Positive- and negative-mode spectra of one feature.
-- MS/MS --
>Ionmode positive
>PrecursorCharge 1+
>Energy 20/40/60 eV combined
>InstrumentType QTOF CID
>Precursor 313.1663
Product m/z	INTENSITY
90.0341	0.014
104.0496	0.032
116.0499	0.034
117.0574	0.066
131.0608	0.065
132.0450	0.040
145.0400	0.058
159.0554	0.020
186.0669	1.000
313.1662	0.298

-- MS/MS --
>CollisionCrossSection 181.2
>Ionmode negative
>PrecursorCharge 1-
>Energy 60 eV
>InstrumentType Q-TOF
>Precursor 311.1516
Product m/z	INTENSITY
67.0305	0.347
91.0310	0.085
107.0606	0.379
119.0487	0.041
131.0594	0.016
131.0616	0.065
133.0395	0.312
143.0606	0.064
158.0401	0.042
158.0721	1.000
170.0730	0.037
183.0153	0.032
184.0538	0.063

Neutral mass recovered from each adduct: 312.1590 from 313.1663 as [M+H]+, 312.1589 from 311.1516 as [M-H]-.
Which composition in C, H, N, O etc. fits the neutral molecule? C17H20N4O2. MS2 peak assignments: from the [M-H]- precursor, 158.0721 C9H8N3-, 133.0395 C7H5N2O-, 107.0606 C6H7N2-, 91.0310 C5H3N2-, 67.0305 C3H3N2-. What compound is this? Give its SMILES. C=C(C)CN(CC)C(=O)C(=O)Nc1cccc(-n2ccnc2)c1.
